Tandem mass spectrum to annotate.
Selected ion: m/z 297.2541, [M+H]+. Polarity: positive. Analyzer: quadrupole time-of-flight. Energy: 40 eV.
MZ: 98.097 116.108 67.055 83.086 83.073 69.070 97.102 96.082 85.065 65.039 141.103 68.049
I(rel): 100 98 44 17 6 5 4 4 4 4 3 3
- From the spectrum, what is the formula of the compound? C17H32N2O2
- SMILES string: CC(C)CC1(CNC(=O)N(C)CC2CC(O)C2)CCCC1
- Identify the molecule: 3-[(3-hydroxycyclobutyl)methyl]-3-methyl-1-{[1-(2-methylpropyl)cyclopentyl]methyl}urea
